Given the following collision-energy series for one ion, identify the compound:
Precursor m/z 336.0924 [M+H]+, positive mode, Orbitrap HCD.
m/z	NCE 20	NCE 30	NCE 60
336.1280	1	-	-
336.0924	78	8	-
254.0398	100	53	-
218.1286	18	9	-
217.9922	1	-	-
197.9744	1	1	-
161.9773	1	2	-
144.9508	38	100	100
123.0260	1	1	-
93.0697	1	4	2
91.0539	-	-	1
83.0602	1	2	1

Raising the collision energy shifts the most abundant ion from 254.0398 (C12H13ClNOS+) to 144.9508 (C5H2ClOS+).
Write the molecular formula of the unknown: C16H18ClN3OS. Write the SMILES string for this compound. Cc1cnn(C2CC3CCC(C2)N3C(=O)c2ccc(Cl)s2)c1.
